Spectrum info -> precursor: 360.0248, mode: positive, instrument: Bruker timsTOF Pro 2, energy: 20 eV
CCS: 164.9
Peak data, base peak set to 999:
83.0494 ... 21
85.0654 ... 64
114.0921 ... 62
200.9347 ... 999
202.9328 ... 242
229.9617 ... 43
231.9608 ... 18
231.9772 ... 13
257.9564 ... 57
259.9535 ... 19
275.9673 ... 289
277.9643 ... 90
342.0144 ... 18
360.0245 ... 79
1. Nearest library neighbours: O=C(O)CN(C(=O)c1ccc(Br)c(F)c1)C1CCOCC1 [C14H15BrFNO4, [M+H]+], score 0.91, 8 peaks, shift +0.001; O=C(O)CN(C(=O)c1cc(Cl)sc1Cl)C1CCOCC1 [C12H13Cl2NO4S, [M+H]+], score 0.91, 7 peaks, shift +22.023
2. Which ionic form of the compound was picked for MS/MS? [M+H]+
3. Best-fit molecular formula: C14H15BrFNO4
4. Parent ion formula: C14H16BrFNO4+
5. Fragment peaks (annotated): 275.9673 C9H8BrFNO3+, 257.9564 C9H6BrFNO2+, 200.9347 C7H3BrFO+, 114.0921 C6H12NO+, 85.0654 C5H9O+
6. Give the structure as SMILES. O=C(O)CN(C(=O)c1cc(F)ccc1Br)C1CCOCC1
